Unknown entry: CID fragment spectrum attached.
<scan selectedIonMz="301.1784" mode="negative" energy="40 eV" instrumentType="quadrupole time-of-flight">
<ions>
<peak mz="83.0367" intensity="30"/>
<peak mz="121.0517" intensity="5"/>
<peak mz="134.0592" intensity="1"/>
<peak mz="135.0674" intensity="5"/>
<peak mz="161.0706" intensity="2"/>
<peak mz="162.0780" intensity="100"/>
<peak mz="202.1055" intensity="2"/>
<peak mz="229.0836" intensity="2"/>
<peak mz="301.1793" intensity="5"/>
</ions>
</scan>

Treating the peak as [M-H]- leaves a neutral of 301.1784 + 1.0073 = 302.1857 Da.
Accurate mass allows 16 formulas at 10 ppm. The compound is C15H22N6O (+0.6 ppm, 8 rings plus double bonds).
Taking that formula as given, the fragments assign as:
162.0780 C7H8N5-, loss of C8H13NO
135.0674 C6H7N4-, loss of C9H14N2O
121.0517 C5H5N4-, loss of C10H16N2O
The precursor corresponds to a C15H22N6O species with structure CCc1cc(NC2CC(=O)N(C(C)(C)C)C2)n2ncnc2n1.
